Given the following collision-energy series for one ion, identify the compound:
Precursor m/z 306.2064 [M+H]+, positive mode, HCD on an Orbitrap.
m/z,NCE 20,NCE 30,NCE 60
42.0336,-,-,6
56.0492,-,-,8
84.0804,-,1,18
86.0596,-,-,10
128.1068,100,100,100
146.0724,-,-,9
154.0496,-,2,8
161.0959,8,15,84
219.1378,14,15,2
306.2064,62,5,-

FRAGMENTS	219.1378 C14H19O2+, 161.0959 C11H13O+, 128.1068 C7H14NO+, 84.0804 C5H10N+
FORMULA	C18H27NO3
SMILES	CC(CN1CCOCC1)OC(=O)c1ccc(C(C)(C)C)cc1
NAME	1-(morpholin-4-yl)propan-2-yl 4-tert-butylbenzoate
